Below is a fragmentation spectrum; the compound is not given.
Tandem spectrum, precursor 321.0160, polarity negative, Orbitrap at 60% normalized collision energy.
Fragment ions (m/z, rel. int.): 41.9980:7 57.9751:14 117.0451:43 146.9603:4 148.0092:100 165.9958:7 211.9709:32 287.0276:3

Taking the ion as [M-H]-, the neutral mass is 321.0160 + 1.0073 = 322.0233 Da.
Candidate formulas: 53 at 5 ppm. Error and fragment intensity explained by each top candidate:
C17H10N2OS2 -0.6 ppm, 78%
C11H9F3N2O4S -0.7 ppm, 81%
C6H10ClF3N6O2S +1.9 ppm, 96%
C14H8F2N2O3S +2.8 ppm, 81%
C14H11FN2O2S2 -4.1 ppm, 98%
Fragment-based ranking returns C14H11FN2O2S2; error = -4.1 ppm, RDBE = 10.
Here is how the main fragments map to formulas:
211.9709 C7H4N2O2S2-, loss of C7H6F
165.9958 C7H4NO2S-, loss of C7H6FNS
148.0092 C7H4N2S-, loss of C7H6FO2S
117.0451 C7H5N2-, loss of C7H5FO2S2
57.9751 CNS-, loss of C13H10FNO2S
Q: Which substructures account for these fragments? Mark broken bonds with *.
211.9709 *SC1=NS(=O)(=O)c2ccccc2N1
Structure: O=S1(=O)N=C(SCc2ccc(F)cc2)Nc2ccccc21 (C14H11FN2O2S2).
